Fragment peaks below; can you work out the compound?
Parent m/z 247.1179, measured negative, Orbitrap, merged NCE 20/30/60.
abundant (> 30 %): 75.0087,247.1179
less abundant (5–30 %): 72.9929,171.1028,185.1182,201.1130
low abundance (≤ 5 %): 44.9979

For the [M-H]- case the neutral comes to 247.1179 + 1.0073 = 248.1252 Da.
Formula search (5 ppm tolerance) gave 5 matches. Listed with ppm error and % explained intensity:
C8H12N10 +2.2 ppm, 0%
C12H21FO2S +2.2 ppm, 3%
C11H20O6 -3.3 ppm, 100%
In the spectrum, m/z 75.0087 is attributed to C2H3O3- from C11H20O6, which C12H21FO2S cannot reproduce.
Formula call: C11H20O6 | -3.3 ppm | RDBE 2
Fragment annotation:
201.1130 C10H17O4-, loss of formic acid (or H2O + CO) (CH2O2)
185.1182 C10H17O3-, loss of CH2O3
171.1028 C9H15O3-, loss of C2H4O3
75.0087 C2H3O3-, loss of C9H16O3
72.9929 C2HO3-, loss of C9H18O3
44.9979 CHO2-, loss of C10H18O4
Proposed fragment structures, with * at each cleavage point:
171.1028 *C(O)CCCCCCCC(=O)O
75.0087 *C(O)C(=O)O
72.9929 *C(O)C(=O)O
Note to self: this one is O=C(O)CCCCCCCC(O)C(O)C(=O)O, C11H20O6.
